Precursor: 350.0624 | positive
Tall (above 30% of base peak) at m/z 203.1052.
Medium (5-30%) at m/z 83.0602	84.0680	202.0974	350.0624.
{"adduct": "[M+H]+", "neutral_mass": "349.0555", "candidate_formulas": "C12H19ClF3NOS2 (+0.7 ppm), C18H11F4NS (+0.8 ppm), C15H15N3O3S2 (-1.0 ppm), C9H16N7O2PS2 (+1.9 ppm), C10H18F2NO6PS (-2.7 ppm); 51 CHNOPSFCl formulas within 5 ppm", "formula": "C15H15N3O3S2", "fragments": "203.1052 C11H13N3O+, 84.0680 C4H8N2+, 83.0602 C4H7N2+", "smiles": "Cc1c(NS(=O)(=O)c2cccs2)c(=O)n(-c2ccccc2)n1C", "instrument": "Orbitrap ID-X", "collision_energy": "NCE 20"}
